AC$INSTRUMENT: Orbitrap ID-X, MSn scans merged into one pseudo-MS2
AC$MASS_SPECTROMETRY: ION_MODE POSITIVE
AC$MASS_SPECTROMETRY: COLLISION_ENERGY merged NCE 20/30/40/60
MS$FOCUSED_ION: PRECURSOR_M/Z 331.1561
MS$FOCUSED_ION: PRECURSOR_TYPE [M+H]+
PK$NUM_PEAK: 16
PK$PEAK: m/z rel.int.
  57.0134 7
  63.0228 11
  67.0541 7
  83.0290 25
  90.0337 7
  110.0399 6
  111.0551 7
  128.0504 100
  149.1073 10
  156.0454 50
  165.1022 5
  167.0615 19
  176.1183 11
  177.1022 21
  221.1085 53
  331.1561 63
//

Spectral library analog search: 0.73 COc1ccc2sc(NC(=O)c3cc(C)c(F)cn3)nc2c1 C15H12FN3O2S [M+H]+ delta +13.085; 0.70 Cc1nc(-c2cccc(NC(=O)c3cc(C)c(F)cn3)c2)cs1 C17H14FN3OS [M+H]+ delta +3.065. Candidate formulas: C17H19FN4O2 (-1.2 ppm), C18H23N2O2P (-2.7 ppm), C12H28ClN2O4P (+3.9 ppm); 28 CHNOPSFCl formulas within 5 ppm. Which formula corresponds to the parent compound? C17H19FN4O2. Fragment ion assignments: 221.1085 C12H14FN2O+, 177.1022 C10H13N2O+, 176.1183 C10H14N3+, 167.0615 C8H8FN2O+, 63.0228 C5H3+. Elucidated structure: Cc1ccc(OCC2CCN(C(=O)c3cc(C)c(F)cn3)C2)nn1.
